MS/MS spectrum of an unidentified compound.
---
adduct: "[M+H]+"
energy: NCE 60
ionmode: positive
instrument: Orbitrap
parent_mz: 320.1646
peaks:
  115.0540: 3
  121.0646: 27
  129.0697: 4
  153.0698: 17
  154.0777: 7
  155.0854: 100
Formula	C21H21NO2
Groups	amide, methoxy, benzene ring
Smiles	COc1ccc(CC(=O)NC(C)c2ccc3ccccc3c2)cc1
